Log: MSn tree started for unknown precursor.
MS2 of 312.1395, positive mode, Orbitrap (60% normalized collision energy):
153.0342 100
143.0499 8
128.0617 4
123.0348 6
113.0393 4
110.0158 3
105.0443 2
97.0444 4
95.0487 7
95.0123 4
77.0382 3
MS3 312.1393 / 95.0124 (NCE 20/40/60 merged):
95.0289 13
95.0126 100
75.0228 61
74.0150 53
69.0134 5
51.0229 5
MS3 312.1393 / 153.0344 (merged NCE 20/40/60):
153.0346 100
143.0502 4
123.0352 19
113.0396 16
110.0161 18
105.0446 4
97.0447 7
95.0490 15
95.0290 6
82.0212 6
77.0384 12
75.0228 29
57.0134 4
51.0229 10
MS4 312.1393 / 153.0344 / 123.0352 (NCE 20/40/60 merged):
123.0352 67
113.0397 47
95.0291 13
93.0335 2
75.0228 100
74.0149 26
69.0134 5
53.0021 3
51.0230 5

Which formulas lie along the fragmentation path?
C19H19FNO2+, minus C11H13N gives C8H6FO2+
ADDUCT: [M+H-H2O]+
FORMULA: C19H20FNO3
SMILES: COc1ccc(C(=O)NCC(O)(c2ccccc2)C2CC2)cc1F
